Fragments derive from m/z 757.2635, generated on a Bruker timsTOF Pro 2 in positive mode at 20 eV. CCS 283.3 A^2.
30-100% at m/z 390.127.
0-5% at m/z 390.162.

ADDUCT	[2M+Na]+
FORMULA	C17H22FN3O3S
